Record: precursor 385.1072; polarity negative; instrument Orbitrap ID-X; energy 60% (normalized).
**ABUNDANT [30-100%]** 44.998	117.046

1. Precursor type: [M+HCOO]-
2. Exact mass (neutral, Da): 340.1091
3. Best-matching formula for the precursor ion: C19H18ClN4O3-
4. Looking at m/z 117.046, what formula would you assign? C7H5N2-
5. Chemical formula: C18H17ClN4O
6. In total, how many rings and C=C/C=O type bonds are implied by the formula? 12
7. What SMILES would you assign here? O=C(NCc1ccc(Cl)cc1)N1CC(n2cnc3ccccc32)C1
